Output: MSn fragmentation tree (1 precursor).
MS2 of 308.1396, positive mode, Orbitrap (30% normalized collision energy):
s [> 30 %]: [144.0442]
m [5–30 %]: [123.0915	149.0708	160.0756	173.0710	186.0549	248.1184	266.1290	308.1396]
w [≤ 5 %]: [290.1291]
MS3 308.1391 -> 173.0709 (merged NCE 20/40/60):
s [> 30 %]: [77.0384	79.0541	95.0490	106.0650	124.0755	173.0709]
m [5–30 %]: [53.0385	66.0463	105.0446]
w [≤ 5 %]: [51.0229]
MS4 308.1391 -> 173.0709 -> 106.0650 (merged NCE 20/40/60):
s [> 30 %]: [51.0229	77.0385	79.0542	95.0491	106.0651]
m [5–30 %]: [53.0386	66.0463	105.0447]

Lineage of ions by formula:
C18H18N3O2+ -(C8H9NO)-> C10H9N2O+ -(C3HNO)-> C7H8N+
1. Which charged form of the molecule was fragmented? [M+H]+
2. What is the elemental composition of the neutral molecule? C18H17N3O2
3. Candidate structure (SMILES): n1oc(C)c(C(=O)Nc2cc(C)cc(C)n2)c1-c1ccccc1
4. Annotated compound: N-(4,6-dimethylpyridin-2-yl)-5-methyl-3-phenyl-1,2-oxazole-4-carboxamide
